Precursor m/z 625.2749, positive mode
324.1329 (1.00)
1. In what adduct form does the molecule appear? [2M+Na]+
2. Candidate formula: C16H19N3O3
3. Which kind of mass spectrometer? Bruker timsTOF Pro 2
4. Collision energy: stepped 20/40/60 eV
5. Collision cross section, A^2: 248.9
